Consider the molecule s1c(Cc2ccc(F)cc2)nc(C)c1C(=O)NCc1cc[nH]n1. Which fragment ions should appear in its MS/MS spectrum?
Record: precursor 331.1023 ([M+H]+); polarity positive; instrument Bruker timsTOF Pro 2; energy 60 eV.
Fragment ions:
DOMINANT [> 30 %]:
109.046 [C7H6F+]
INTERMEDIATE [5–30 %]:
112.022 / 121.046
MINOR [≤ 5 %]:
70.996 / 72.004 / 81.046 / 83.030 / 162.072 / 165.017 / 206.044 [C11H9FNS+]
